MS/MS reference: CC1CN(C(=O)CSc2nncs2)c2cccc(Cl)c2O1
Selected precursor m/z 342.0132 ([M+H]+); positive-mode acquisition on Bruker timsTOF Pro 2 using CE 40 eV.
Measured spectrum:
| m/z | rel. int. | ion |
|---|---|---|
| 158.9688 | 999 | C4H3N2OS2+ |
| 130.9739 | 517 | C3H3N2S2+ |
| 222.0324 | 336 | C11H9ClNO2+ |
| 194.0374 | 60 | C10H9ClNO+ |
| 146.0606 | 56 | C9H8NO+ |
| 161.0841 | 46 | C10H11NO+ |
| 154.0068 | 42 |  |
| 189.0779 | 38 | C11H11NO2+ |
| 87.0017 | 38 | C2H3N2S+ |
| 188.0708 | 35 | C11H10NO2+ |
| 184.0526 | 34 | C9H11ClNO+ |
| 159.0688 | 30 |  |
| 196.0540 | 24 |  |
| 151.0190 | 23 |  |
| 160.0770 | 22 | C10H10NO+ |
| 187.0652 | 22 |  |
